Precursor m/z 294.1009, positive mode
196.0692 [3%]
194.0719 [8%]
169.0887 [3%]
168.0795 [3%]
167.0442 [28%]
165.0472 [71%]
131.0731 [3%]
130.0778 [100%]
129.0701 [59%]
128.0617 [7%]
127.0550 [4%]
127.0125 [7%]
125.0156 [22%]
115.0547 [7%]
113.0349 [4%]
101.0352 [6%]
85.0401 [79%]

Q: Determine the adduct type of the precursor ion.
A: [M+H]+
Q: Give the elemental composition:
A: C14H16ClN3O2
Q: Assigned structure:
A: c1(Cl)cccc(C2CCCN2C(=O)C2CNC(=O)N2)c1
Q: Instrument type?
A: Bruker timsTOF Pro 2
Q: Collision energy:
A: 40 eV
Q: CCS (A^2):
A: 159.4
